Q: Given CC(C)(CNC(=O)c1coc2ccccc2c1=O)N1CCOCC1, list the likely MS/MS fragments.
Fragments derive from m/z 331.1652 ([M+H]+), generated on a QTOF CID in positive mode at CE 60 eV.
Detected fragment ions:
[84.0809,27%]|[107.0493,3%]|[121.0286,7%]|[128.1077,100%]
